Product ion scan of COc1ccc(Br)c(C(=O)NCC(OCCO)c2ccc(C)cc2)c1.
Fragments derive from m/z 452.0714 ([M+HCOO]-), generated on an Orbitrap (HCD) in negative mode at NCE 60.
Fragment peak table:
ion at 78.918, 18 Br-; ion at 44.998, 100; ion at 41.998, 7 CNO-
